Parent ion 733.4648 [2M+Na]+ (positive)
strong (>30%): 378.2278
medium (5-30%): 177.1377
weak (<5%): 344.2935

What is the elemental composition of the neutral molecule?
C20H29N5O
Proposed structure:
Cc1nc2ccccc2n1CCNC(=O)N1CCCC1CN1CCCC1
Instrument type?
Bruker timsTOF Pro 2
Which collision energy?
stepped 20/40/60 eV
Collision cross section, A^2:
262.1
